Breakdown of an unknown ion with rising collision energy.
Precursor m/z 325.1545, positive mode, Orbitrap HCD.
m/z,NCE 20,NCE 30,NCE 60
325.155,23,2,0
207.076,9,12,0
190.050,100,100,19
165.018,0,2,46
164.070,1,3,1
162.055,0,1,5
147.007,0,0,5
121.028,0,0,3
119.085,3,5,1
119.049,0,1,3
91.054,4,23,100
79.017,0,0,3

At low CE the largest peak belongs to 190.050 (C10H8NO3+); by high CE, 91.054 (C7H7+) is largest.
Adduct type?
[M+H]+
Main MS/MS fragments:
207.076 C10H11N2O3+; 190.050 C10H8NO3+; 91.054 C7H7+
Anyone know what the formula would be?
C19H20N2O3
Suggested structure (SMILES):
CC(CNC(=O)c1ccc2c(c1)C(=O)NCCO2)c1ccccc1
Give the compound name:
5-oxo-N-(2-phenylpropyl)-2,3,4,5-tetrahydro-1,4-benzoxazepine-7-carboxamide
